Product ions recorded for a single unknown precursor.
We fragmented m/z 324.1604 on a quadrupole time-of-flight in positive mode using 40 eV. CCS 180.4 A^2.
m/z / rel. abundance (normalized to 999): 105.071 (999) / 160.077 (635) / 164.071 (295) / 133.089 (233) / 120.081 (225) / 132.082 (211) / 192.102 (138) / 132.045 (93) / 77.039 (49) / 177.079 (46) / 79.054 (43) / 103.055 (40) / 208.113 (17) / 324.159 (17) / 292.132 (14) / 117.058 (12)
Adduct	[M+H]+
Precursor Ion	C20H22NO3+
Formula	C20H21NO3
Rdbe	11
Smiles	COC(=O)c1cccc2c1CCCN2C(=O)Cc1ccc(C)cc1
